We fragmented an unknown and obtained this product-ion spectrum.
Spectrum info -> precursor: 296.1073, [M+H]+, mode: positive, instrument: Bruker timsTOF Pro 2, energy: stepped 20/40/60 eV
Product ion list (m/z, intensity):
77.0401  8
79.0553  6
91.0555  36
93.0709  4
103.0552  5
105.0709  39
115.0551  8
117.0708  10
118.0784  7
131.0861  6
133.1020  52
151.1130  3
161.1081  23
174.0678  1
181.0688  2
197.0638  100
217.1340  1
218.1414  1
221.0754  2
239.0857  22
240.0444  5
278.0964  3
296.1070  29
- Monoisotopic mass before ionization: 295.0991
- PRECURSOR_FORMULA: C13H18N3O3S+
- Determine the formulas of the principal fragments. 197.0638 C10H13O2S+, 133.1020 C10H13+, 117.0708 C9H9+
- formula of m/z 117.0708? C9H9+
- Precursor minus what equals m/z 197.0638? C3H5N3O
- Notable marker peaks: 77.0401 = phenyl
- What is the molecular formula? C13H17N3O3S
- Double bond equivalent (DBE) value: 7
- What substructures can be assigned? aniline nitrogen, sulfonamide, benzene ring
- Report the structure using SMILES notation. n1onc(C)c1NS(=O)(=O)c1ccc(C(C)(C)C)cc1
- Name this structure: 4-tert-butyl-N-(4-methyl-1,2,5-oxadiazol-3-yl)benzene-1-sulfonamide
